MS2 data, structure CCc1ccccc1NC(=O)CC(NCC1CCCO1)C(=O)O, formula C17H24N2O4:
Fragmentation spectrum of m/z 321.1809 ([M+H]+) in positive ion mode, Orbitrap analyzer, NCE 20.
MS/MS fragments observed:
strong (>30%): 321.180 275.175 158.081
medium (5-30%): 200.091 164.106 122.096
